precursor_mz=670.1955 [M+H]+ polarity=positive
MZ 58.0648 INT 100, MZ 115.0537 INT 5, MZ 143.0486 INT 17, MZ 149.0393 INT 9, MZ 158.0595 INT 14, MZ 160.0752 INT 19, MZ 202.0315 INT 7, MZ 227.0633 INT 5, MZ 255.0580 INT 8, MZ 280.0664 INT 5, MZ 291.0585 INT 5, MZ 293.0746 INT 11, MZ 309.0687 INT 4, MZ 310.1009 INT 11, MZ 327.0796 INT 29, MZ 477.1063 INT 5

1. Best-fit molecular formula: C35H32FN5O4S2
2. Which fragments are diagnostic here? 58.0648 = dimethyliminium
3. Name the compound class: Organoheterocyclic compounds / Tetrahydroisoquinolines
4. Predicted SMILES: CN(C)CC#Cc1ccc(OCCCc2sc(N3CCc4cccc(C(=O)Nc5nc6ccccc6s5)c4C3)nc2C(=O)O)c(F)c1
5. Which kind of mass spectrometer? Orbitrap ID-X
6. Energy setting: stepped or merged NCE 20/30/60
